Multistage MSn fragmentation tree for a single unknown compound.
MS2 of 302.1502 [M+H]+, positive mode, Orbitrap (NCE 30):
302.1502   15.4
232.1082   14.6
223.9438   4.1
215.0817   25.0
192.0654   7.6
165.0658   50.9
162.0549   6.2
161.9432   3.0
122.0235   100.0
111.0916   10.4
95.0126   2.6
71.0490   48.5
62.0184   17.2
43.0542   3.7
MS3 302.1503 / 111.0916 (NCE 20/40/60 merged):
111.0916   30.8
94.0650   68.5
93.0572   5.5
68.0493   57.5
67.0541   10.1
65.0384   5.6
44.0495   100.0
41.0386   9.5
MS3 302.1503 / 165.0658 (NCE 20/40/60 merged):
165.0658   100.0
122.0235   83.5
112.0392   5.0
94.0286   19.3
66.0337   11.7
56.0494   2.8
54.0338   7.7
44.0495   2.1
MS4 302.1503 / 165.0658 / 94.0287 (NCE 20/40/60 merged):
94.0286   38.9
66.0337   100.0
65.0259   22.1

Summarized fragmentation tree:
C16H20N3O3+, minus C10H9NO3 gives C6H11N2+
C16H20N3O3+, minus C8H11NO gives C8H9N2O2+, minus C3H5NO gives C5H4NO+
Formula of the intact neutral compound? C16H19N3O3. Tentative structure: C1COCC1Oc1ccc(C(=O)NCCn2cccc2)cn1.
